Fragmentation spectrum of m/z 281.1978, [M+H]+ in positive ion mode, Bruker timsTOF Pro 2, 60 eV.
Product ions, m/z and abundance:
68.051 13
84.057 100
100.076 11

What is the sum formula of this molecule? C14H24N4O2. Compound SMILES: CCC(CC)C(=O)N1CC(OC)CC1c1nncn1C.
